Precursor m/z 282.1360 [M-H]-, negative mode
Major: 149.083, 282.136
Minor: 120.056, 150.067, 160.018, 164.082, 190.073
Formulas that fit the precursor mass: C15H17N5O (-0.1 ppm), C7H19ClFN9 (-1.1 ppm), C15H25NS2 (+1.5 ppm), C12H26FNOS2 (-2.5 ppm); 8 CHNOPSFCl formulas within 5 ppm. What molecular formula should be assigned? C15H17N5O. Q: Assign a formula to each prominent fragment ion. 190.073 C8H8N5O-; 149.083 C7H9N4-. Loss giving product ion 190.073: C7H8. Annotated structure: CCc1nn(C)c2n[nH]c(NC(=O)c3ccc(C)cc3)c12. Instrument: Orbitrap ID-X. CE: NCE 20%.
